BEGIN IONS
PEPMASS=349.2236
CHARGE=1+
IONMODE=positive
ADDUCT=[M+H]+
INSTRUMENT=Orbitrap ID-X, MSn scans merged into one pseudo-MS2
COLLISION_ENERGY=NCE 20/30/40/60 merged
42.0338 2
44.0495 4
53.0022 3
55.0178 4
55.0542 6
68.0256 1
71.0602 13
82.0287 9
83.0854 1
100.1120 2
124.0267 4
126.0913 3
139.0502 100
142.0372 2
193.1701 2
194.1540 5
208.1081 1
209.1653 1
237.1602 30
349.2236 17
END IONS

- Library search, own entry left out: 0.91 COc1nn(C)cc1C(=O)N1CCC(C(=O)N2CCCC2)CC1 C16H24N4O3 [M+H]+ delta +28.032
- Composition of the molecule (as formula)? C18H28N4O3
- What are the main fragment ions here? 237.1602 C13H21N2O2+, 194.1540 C12H20NO+, 139.0502 C6H7N2O2+, 124.0267 C5H4N2O2+, 82.0287 C4H4NO+, 71.0602 C3H7N2+, 55.0542 C4H7+, 44.0495 C2H6N+
- Rings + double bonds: 7
- Putative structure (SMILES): COc1nn(C)cc1C(=O)N1CCC(C(=O)N2CCCC(C)C2)CC1
